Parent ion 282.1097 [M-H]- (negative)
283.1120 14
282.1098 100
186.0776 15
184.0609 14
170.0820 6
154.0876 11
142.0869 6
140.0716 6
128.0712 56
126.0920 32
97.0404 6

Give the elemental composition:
C12H17N3O5
Annotated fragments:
186.0776 C8H12NO4-; 128.0712 C6H10NO2-; 126.0920 C7H12NO-
Which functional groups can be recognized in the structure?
carboxylic acid, amide, piperidine
Molecular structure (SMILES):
Cc1noc(COCC(=O)N2CCCC(C(=O)O)C2)n1
Instrument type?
Bruker timsTOF Pro 2
Collision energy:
20 eV
Collision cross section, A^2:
190.0
